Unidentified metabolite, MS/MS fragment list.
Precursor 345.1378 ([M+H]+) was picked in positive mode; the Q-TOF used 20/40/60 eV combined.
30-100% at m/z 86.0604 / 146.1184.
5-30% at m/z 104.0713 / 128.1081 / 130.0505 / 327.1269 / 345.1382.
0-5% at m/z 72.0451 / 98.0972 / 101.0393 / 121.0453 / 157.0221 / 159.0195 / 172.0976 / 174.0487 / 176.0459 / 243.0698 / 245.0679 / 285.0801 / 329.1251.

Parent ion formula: C16H23ClFN2O3+. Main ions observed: 327.1269 C16H21ClFN2O2+, 157.0221 C8H7ClF+, 146.1184 C7H16NO2+, 128.1081 C7H14NO+, 86.0604 C4H8NO+. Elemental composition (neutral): C16H22ClFN2O3. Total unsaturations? 6. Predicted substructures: alcohol; urea; benzene ring; morpholine; aryl fluoride; aryl chloride. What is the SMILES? CC(O)CC1COCCN1C(=O)NCCc1c(F)cccc1Cl.
